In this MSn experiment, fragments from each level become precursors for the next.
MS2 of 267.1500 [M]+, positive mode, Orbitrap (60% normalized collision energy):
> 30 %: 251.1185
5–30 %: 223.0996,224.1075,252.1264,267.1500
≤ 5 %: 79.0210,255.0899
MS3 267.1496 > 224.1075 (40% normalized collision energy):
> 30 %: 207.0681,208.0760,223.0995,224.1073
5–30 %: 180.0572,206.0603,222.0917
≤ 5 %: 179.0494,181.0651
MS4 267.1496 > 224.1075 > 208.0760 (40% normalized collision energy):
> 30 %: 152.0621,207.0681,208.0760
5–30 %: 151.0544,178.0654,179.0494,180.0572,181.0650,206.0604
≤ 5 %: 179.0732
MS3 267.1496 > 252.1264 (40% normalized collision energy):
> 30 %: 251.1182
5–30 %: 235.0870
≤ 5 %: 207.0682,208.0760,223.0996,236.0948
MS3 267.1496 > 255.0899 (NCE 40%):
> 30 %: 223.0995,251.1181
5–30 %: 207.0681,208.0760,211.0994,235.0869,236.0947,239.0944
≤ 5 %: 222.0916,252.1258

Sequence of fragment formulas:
C17H19N2O+ -(C2H5N)-> C15H14NO+ -(CH4)-> C14H10NO+
C17H19N2O+ -(CH3)-> C16H16N2O+
Which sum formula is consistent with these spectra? C17H19N2O+. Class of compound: Benzopyrans / 1-benzopyrans. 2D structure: CN(C)c1ccc2cc3ccc(=[N+](C)C)cc-3oc2c1. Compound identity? 3,6-bis(dimethylamino)xanthylium.
